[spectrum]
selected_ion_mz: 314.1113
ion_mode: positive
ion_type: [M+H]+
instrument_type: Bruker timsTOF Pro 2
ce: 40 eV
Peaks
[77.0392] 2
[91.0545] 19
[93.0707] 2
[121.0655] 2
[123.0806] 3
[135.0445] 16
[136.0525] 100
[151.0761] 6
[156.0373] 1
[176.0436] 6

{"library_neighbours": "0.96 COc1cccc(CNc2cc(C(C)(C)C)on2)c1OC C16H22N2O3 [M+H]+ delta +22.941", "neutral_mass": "313.1038", "formula": "C14H14F3N3O2", "precursor_ion": "C14H15F3N3O2+", "fragments": "176.0436 C6H5F3N3+, 151.0761 C9H11O2+, 135.0445 C8H7O2+, 91.0545 C7H7+", "diagnostic_ions": "91.0545 = benzyl/tropylium", "smiles": "COc1cccc(CNc2nccc(C(F)(F)F)n2)c1OC", "name": "N-[(2,3-dimethoxyphenyl)methyl]-4-(trifluoromethyl)pyrimidin-2-amine"}
